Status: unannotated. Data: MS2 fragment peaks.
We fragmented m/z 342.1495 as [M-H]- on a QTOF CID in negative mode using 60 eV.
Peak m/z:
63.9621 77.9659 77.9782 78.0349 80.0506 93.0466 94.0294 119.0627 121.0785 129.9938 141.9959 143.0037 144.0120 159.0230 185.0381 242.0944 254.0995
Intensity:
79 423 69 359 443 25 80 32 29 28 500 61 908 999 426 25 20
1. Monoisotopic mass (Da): 343.1566
2. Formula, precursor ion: C15H24N3O4S-
3. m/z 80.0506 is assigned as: C5H6N-
4. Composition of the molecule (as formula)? C15H25N3O4S
5. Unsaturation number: 5
6. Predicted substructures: carboxylic acid, tertiary amine, sulfonamide, piperidine
7. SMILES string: CCCCN1CCC(NS(=O)(=O)c2cc(C(=O)O)n(C)c2)CC1
